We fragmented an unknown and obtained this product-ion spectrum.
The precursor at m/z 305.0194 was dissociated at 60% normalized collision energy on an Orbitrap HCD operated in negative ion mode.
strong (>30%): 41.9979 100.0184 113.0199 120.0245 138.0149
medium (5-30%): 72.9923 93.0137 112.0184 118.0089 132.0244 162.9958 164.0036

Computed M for [M-H]-: 305.0194 + 1.0073 = 306.0267
Tolerance 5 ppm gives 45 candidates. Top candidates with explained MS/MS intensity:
C11H6F4N2O4 +1.0 ppm, 100%
C7H5F3N8OS +2.5 ppm, 100%
C14H8F2N2O2S -2.5 ppm, 100%
Fragment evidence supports C14H8F2N2O2S and C11H6F4N2O4 equally; accepted formula C14H8F2N2O2S at -2.5 ppm with RDBE 11.
Diagnostic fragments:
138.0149 C7H2F2N-, loss of C7H5NO2S
120.0245 C7H3FN-, loss of C7H4FNO2S
118.0089 C7HFN-, loss of C7H6FNO2S
93.0137 C6H2F-, loss of C8H5FN2O2S
41.9979 CNO-, loss of C13H7F2NOS; cyanate
Answer: C14H8F2N2O2S, Fc1ccc(C(=O)Nc2cc(-c3ccsc3)no2)cc1F
